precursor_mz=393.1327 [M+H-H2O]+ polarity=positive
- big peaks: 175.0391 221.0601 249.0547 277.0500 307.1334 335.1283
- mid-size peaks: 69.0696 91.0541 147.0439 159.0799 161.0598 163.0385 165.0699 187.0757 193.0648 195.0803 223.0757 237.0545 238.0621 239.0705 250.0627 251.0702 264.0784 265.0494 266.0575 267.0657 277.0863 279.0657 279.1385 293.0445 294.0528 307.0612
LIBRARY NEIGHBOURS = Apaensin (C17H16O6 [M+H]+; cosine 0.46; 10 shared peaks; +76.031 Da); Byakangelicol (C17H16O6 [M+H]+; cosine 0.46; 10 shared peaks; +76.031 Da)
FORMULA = C23H22O7
PRECURSOR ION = C23H21O6+
FRAGMENTS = 335.1283 C21H19O4+; 307.1334 C20H19O3+; 279.0657 C17H11O4+; 277.0500 C17H9O4+; 251.0702 C16H11O3+; 249.0547 C16H9O3+; 175.0391 C10H7O3+; 69.0696 C5H9+
DIAGNOSTIC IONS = 69.0696 = prenyl cation
CLASS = Rotenoids
SMILES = c1c2c(cc3c1C1(O)C(=O)c4ccc(OC)c(CC=C(C)C)c4OC1CO3)OCO2
NAME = Usararotenoid C
REPORTED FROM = Millettia usaramensis
INSTRUMENT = Orbitrap ID-X
COLLISION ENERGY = NCE 60%
